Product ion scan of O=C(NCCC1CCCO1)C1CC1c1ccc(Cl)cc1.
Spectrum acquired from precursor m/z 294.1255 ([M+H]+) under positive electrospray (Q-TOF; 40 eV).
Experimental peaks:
79.0545 | 3%
81.0700 | 6%
115.0545 | 12%
116.0623 | 10%
116.1075 | 5%
143.0497 | 8%
144.0577 | 100%
151.0315 | 5%
161.0157 | 4%
179.0265 | 7%
